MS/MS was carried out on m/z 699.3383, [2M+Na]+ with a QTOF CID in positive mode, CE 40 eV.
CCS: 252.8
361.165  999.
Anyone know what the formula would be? C19H22N4O2.
